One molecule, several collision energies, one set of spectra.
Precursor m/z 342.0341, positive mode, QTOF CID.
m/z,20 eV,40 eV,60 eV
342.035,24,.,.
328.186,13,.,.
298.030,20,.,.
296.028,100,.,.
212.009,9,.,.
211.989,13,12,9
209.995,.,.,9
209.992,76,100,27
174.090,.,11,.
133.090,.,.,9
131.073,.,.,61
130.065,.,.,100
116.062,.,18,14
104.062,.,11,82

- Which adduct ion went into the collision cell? [M+H]+
- Annotated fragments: 296.028 C13H15BrNO2+; 209.992 C9H9BrN+; 131.073 C9H9N+; 116.062 C9H8+; 104.062 C8H8+
- What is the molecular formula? C14H16BrNO4
- SMILES: COC(C)(C(=O)O)C(=O)N1CCc2c(Br)cccc2C1
